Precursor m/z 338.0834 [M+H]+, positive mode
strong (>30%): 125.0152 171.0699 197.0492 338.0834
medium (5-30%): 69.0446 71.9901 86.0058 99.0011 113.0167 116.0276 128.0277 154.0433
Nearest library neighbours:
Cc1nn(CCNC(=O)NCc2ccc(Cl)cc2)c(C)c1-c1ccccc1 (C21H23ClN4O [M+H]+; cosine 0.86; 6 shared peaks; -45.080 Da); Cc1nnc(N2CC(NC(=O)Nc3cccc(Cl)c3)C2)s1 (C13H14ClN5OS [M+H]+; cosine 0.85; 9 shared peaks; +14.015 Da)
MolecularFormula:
C14H16ClN5OS
Any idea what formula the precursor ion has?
C14H17ClN5OS+
Q: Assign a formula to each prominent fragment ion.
197.0492 C7H9N4OS+; 171.0699 C6H11N4S+; 154.0433 C6H8N3S+; 128.0277 C4H6N3S+; 125.0152 C7H6Cl+; 113.0167 C4H5N2S+; 99.0011 C3H3N2S+; 69.0446 C3H5N2+
Please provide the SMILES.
Cc1nnc(N2CC(NC(=O)NCc3ccc(Cl)cc3)C2)s1
Instrument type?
Orbitrap ID-X
Collision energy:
stepped or merged NCE 20/30/60
